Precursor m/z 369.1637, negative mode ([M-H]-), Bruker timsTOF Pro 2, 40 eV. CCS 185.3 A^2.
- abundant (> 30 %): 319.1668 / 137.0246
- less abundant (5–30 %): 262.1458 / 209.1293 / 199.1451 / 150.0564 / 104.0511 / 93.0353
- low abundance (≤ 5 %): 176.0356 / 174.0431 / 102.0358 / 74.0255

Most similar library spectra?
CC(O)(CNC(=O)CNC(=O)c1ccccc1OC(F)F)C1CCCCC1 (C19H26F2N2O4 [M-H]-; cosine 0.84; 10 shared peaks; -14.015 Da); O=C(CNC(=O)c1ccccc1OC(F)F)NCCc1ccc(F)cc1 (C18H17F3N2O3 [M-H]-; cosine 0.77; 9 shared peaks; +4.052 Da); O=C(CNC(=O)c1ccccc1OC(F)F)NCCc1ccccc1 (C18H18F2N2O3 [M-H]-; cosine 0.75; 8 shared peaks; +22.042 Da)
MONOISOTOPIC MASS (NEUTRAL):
370.1704
Elemental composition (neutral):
C18H24F2N2O4
Major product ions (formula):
319.1668 C17H23N2O4-, 209.1293 C11H17N2O2-, 199.1451 C10H19N2O2-, 150.0564 C8H8NO2-, 104.0511 C7H6N-
What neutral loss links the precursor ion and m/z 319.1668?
CF2
Deduced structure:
O=C(CNC(=O)c1ccccc1OC(F)F)NCC1(O)CCCCCC1
